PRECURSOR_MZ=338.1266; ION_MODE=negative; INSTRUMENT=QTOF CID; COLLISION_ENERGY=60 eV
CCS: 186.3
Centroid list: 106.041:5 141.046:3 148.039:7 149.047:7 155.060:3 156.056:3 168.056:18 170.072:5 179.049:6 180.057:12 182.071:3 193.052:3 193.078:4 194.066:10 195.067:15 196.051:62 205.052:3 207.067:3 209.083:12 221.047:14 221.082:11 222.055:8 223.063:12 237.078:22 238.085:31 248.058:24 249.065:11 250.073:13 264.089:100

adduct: [M-H]-
neutral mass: 339.1331
precursor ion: C17H16N5O3-
fragments: 264.089 C14H10N5O-, 248.058 C13H6N5O-, 237.078 C13H9N4O-, 221.047 C12H5N4O-, 195.067 C11H7N4-
formula: C17H17N5O3
rdbe: 12
groups: amide, methoxy, aniline nitrogen, benzene ring, pyrimidine
smiles: COCC(=O)N1CCc2cc(Nc3ncnc4onc(C)c34)ccc21
